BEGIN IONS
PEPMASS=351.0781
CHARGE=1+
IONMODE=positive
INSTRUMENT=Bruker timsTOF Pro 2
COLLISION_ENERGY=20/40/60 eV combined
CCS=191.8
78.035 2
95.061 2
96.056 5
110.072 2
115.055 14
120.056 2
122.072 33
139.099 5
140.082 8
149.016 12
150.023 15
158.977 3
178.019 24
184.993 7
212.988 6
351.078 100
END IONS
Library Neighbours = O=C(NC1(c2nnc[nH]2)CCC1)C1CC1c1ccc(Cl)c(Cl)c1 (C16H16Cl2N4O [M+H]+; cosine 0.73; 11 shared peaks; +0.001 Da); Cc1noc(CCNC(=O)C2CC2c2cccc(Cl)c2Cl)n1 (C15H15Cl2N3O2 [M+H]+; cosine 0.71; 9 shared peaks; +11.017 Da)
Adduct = [M+H]+
Neutral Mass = 350.0701
Formula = C16H16Cl2N4O
Fragments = 212.988 C10H7Cl2O+; 184.993 C9H7Cl2+; 150.023 C9H7Cl+; 149.016 C9H6Cl+; 139.099 C6H11N4+; 122.072 C6H8N3+; 115.055 C9H7+; 96.056 C4H6N3+
Smiles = c1c(Cl)cc(Cl)cc1C1CC1C(=O)NC1CCc2ncnn2C1
